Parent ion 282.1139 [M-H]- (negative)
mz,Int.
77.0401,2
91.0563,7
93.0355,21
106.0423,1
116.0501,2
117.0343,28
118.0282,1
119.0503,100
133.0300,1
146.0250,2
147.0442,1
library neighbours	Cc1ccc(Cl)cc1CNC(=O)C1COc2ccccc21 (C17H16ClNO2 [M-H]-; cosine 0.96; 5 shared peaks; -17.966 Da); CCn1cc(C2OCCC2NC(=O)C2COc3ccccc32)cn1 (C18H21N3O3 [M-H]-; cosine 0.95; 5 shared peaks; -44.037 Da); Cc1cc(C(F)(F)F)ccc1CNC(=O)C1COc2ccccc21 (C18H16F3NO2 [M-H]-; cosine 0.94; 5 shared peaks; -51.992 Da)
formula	C17H17NO3
smiles	c1cccc(CO)c1CNC(=O)C1COc2ccccc21
instrument	Bruker timsTOF Pro 2
collision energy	60 eV
ccs	165.6
